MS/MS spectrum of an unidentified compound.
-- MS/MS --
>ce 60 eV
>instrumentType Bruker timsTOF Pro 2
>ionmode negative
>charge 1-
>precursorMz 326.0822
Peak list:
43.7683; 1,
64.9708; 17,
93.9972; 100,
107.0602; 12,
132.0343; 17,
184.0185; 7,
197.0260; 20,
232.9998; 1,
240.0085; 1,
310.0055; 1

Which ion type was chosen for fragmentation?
[M-H]-
What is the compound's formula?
C13H17N3O5S
Identified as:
N-(4,4-dimethyl-2-oxooxolan-3-yl)-6-(methylsulfamoyl)pyridine-3-carboxamide
Best-matching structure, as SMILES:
CNS(=O)(=O)c1ccc(C(=O)NC2C(=O)OCC2(C)C)cn1
